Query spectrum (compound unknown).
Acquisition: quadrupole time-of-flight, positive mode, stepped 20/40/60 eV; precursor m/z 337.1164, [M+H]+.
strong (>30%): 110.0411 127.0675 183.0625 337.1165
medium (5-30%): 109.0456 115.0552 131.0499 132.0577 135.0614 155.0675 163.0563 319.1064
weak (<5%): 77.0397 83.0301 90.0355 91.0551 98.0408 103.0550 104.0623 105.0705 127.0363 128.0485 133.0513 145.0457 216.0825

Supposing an [M+H]+ ion, M works out to 337.1164 - 1.0073 = 336.1091 Da.
formula_candidates=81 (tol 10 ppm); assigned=C17H15F3N2O2; error=+1.7 ppm; rdbe=10
Fragment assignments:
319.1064 C17H14F3N2O+, loss of water (H2O)
133.0513 C8H7NO+, loss of C9H9F3NO
110.0411 C3H6F2NO+, loss of C14H10FNO
109.0456 C4H7F2O+, loss of C13H9FN2O
83.0301 C2H5F2O+, loss of C15H11FN2O
The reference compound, O1c2ccccc2CC(C(=O)NCc2ncccc2F)C1C(F)F, has the formula C17H15F3N2O2.
